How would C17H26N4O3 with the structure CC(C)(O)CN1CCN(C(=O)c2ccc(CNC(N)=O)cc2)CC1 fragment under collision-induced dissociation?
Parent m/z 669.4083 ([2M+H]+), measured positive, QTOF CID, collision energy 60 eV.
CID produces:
m/z 141.139, 92; 160.040, 54; 177.067, 1000; 220.109, 40; 246.124, 50; 274.156, 41; 292.167, 29; 317.198, 528; 335.209, 369.
